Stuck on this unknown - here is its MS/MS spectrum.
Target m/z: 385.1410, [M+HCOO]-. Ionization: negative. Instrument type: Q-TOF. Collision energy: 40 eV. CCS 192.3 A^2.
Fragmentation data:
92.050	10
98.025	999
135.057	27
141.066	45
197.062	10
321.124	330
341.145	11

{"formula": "C19H20N2O4", "groups": "amide, imide, benzene ring, furan", "smiles": "O=C(Cc1coc2cc3c(cc12)CCC3)NCCN1C(=O)CCC1=O"}
